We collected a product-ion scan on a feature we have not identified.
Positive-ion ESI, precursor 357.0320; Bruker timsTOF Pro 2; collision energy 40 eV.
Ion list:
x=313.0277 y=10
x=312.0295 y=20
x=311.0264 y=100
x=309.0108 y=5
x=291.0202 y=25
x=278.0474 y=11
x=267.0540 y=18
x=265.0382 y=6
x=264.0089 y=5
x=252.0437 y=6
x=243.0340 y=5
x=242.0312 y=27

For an [M+H]+ ion, the uncharged species has mass 357.0320 - 1.0073 = 356.0247 Da.
Accurate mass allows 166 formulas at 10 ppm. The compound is C15H8F4N2O2S (+1.3 ppm, 11 rings plus double bonds).
Assign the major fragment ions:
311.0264 C14H7F4N2S+, loss of formic acid (or H2O + CO) (CH2O2)
291.0202 C14H6F3N2S+, loss of CH3FO2
267.0540 C13H7F4N2+, loss of C2H2O2S
265.0382 C13H5F4N2+, loss of C2H4O2S
242.0312 C13H7FN2S+, loss of C2H2F3O2
Give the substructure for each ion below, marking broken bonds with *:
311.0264 *CSc1nc(-c2ccc(F)cc2)cc(C(F)(F)F)c1C#N
267.0540 *c1nc(-c2ccc(F)cc2)cc(C(F)(F)F)c1C#N
265.0382 *c1nc(-c2ccc(F)cc2)cc(C(F)(F)F)c1C#N
242.0312 *CSc1nc(-c2ccc(F)cc2)cc(*)c1C#N
All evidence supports C15H8F4N2O2S with the connectivity N#Cc1c(C(F)(F)F)cc(-c2ccc(F)cc2)nc1SCC(=O)O.
